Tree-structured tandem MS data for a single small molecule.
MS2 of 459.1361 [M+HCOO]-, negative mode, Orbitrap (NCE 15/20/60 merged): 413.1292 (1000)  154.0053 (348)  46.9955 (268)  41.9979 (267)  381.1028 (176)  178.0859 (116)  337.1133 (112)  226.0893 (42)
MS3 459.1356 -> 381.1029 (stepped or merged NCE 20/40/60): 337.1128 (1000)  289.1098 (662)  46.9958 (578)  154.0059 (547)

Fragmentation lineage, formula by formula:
C20H28ClN2O6S- -(C2H6O3)-> C18H22ClN2O3S-
{"formula": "C19H27ClN2O4S", "smiles": "COC(=O)C(CCSC)NC(=O)C(CC(C)C)NC(=O)c1ccc(Cl)cc1"}
